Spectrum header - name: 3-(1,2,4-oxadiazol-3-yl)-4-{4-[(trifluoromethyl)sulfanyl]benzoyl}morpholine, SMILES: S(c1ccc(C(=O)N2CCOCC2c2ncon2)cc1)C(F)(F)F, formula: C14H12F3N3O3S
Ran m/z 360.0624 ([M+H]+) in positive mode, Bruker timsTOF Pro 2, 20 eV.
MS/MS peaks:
Mass      INTENSITY ion
=============================
204.9937  100       C8H4F3OS+
360.0626  7         C14H13F3N3O3S+
206.9900  6
290.0458  6         C12H11F3NO2S+
CCS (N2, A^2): 175.6
